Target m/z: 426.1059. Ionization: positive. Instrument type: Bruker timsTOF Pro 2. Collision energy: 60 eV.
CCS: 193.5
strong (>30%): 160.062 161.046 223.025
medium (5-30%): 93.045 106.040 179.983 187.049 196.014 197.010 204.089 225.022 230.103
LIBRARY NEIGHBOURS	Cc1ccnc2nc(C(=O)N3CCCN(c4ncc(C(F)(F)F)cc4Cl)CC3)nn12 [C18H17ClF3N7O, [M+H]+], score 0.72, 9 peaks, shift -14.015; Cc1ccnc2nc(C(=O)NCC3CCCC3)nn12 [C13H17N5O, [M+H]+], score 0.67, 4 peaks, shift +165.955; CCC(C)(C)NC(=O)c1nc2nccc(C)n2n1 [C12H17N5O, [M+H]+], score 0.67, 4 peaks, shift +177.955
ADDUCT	[M+H]+
FORMULA	C17H15ClF3N7O
FRAGMENTS	223.025 C8H7ClF3N2+, 161.046 C7H5N4O+, 93.045 C5H5N2+
SMILES	Cc1ccnc2nc(C(=O)N3CCN(c4ncc(C(F)(F)F)cc4Cl)CC3)nn12
